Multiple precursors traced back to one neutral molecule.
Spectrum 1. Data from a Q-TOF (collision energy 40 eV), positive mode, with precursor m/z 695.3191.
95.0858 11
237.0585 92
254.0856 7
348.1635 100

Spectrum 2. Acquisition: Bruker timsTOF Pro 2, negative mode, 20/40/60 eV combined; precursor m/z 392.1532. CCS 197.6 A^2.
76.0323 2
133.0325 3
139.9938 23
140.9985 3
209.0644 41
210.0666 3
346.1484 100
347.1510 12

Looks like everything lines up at 347.1559 from 695.3191 as [2M+H]+, 347.1550 from 392.1532 as [M+HCOO]- neutral.
What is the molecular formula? C19H25NO3S. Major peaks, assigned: from the [2M+H]+ precursor, 348.1635 C19H26NO3S+; 254.0856 C12H16NO3S+; 237.0585 C12H13O3S+; 95.0858 C7H11+. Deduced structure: C(NC(=O)c1ccc(S(=O)(=O)C2CCCC2)cc1)C1(C2CC2)CC1.
